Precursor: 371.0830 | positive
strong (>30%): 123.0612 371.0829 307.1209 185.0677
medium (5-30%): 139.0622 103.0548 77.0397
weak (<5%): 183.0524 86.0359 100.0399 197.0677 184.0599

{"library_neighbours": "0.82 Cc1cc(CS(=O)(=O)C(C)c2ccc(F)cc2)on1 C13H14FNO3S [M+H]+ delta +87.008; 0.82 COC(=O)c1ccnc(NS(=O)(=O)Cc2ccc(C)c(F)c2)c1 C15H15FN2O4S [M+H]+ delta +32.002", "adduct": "[M+H]+", "formula": "C14H15FN4O5S", "precursor_ion": "C14H16FN4O5S+", "fragments": "123.0612 C8H8F+; 100.0399 C4H6NO2+; 86.0359 C2H4N3O+", "smiles": "Cc1ccc(CS(=O)(=O)N2Cc3n[nH]c(=O)n3CC2C(=O)O)cc1F", "instrument": "Bruker timsTOF Pro 2", "collision_energy": "stepped 20/40/60 eV", "ccs": "179.9"}
